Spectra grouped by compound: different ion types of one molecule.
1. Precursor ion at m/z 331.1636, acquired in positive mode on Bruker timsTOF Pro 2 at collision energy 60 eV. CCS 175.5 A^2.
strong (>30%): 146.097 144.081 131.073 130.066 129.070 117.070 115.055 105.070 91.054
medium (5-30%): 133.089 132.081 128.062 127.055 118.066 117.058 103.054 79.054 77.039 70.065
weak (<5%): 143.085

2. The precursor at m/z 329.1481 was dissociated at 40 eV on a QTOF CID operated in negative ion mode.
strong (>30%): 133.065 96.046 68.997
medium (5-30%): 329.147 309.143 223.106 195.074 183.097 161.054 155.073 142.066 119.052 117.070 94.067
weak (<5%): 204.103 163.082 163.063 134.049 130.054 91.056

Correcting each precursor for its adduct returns 330.1563 from 331.1636 as [M+H]+, 330.1554 from 329.1481 as [M-H]-.
formula	C16H21F3N2O2
fragments	from the [M-H]- precursor, 309.143 C16H19F2N2O2-, 223.106 C12H13F2N2-, 161.054 C6H7F2N2O-, 133.065 C9H9O-, 96.046 C5H6NO-
smiles	c1ccc(C2OCC(C)N(CC(=O)NCC(F)(F)F)C2C)cc1
